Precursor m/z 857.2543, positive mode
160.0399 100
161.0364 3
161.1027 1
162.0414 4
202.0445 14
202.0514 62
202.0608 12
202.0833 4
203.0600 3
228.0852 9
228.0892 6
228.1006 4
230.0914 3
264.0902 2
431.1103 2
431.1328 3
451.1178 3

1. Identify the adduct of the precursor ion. [2M+H]+
2. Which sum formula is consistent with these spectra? C22H16N6O4
3. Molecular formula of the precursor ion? C44H33N12O8+
4. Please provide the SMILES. O=C(CCN1C(=O)c2ccccc2C1=O)Nc1ccc(-n2ncc3c(=O)[nH]cnc32)cc1
5. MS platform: Bruker timsTOF Pro 2
6. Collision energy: 60 eV
7. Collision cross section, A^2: 285.5
